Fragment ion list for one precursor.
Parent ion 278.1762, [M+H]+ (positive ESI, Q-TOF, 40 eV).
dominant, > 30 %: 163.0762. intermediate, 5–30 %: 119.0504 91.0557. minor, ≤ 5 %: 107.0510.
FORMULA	C16H23NO3
SMILES	CC(NC1CCC(O)CC1)c1ccc2c(c1)OCCO2
